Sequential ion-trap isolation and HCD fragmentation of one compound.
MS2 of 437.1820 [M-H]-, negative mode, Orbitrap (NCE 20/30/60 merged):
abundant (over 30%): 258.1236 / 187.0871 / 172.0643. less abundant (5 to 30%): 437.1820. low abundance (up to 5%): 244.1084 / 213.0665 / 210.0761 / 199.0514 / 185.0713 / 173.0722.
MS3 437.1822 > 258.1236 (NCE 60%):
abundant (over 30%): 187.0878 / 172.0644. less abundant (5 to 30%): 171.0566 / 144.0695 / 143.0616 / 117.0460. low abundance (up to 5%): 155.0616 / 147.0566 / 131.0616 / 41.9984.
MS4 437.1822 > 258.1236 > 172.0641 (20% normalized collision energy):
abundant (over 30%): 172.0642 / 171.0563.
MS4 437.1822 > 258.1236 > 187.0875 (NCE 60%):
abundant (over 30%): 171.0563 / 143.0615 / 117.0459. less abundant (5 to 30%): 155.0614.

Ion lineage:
C23H25N4O5- -(C9H9NO3)-> C14H16N3O2- -(C4H8NO)-> C10H8N2O-
C23H25N4O5- -(C9H9NO3)-> C14H16N3O2- -(C3H5NO)-> C11H11N2O-
1. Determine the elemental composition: C23H26N4O5
2. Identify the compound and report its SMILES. C(C(=O)Nc1cc(OC)cc(OC)c1)n1c(=O)c(CCC(=O)NCC)nc2ccccc21
3. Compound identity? 3-(4-{[(3,5-DIMETHOXYPHENYL)CARBAMOYL]METHYL}-3-OXO-3,4-DIHYDROQUINOXALIN-2-YL)-N-ETHYLPROPANAMIDE
